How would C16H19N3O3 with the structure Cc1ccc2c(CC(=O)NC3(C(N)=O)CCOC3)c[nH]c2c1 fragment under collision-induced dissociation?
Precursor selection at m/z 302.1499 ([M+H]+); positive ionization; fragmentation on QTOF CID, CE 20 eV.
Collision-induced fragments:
above 30% of base peak: 144.0815 [C10H10N+],257.1274 [C15H17N2O2+]
5-30%: 86.0592 [C4H8NO+],144.0781,229.1296,258.1366 [C15H18N2O2+],285.1258 [C16H17N2O3+],286.1333 [C16H18N2O3+]
below 5%: 131.0809 [C5H11N2O2+],302.1467
Collision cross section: 168.2
